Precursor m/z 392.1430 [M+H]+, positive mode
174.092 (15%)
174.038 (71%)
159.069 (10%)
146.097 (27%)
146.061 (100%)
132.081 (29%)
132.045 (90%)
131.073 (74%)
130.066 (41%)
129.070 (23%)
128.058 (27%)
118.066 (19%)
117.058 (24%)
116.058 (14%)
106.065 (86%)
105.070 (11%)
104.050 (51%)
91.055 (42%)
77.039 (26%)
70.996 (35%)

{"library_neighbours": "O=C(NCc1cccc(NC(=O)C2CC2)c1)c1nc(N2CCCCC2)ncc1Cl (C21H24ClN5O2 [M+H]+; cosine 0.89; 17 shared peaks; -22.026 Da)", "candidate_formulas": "C22H21N3O2S (+0.7 ppm), C12H27FN3O6PS (+3.8 ppm), C17H21F4N3OS (+4.0 ppm), C16H23F2N3O4S (-5.1 ppm), C12H27Cl2N5O5 (-8.2 ppm); 126 CHNOPSFCl formulas within 10 ppm", "formula": "C22H21N3O2S", "precursor_ion": "C22H22N3O2S+", "diagnostic_ions": "91.055 = benzyl/tropylium, 77.039 = phenyl", "rdbe": "14", "smiles": "O=C(Cc1csc(-c2ccccc2)n1)NCc1cccc(NC(=O)C2CC2)c1", "instrument": "Bruker timsTOF Pro 2", "collision_energy": "60 eV", "ccs": "187.1"}
